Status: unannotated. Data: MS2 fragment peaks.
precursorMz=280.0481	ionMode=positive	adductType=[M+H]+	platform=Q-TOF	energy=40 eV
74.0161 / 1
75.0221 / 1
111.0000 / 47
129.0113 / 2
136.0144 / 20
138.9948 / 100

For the [M+H]+ case the neutral comes to 280.0481 - 1.0073 = 279.0408 Da.
Accurate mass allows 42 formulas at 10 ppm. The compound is C12H10ClN3O3 (-0.9 ppm, 9 rings plus double bonds).
Key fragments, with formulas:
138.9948 C7H4ClO+, loss of C5H7N3O2
136.0144 C5H2N3O2+, loss of C7H9ClO
111.0000 C6H4Cl+, loss of C6H7N3O3
Annotated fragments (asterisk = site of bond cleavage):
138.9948 *C(=O)c1ccccc1Cl
136.0144 *C(=O)Nc1c[nH]nc1C(*)=O
111.0000 *c1ccccc1Cl
Compound: methyl 4-(2-chlorobenzamido)-1H-pyrazole-3-carboxylate. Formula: C12H10ClN3O3. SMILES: COC(=O)c1n[nH]cc1NC(=O)c1ccccc1Cl.
